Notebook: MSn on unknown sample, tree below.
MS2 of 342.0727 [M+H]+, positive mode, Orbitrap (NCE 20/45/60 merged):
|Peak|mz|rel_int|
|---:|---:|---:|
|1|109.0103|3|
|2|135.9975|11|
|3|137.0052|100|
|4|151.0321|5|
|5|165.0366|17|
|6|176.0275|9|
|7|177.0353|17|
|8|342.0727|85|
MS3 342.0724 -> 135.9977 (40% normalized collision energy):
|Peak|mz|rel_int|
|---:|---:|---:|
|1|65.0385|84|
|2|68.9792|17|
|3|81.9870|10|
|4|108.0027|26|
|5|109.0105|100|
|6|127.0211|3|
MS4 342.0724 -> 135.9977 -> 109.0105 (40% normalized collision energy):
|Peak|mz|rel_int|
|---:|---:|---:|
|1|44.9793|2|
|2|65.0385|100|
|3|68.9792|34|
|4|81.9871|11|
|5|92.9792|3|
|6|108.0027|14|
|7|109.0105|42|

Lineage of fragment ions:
C17H16N3OS2+ -(C10H12N3S)-> C7H4OS+
{"formula": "C17H15N3OS2", "smiles": "CCSc1ccc(C(=O)Nc2nc(-c3cccnc3)cs2)cc1"}
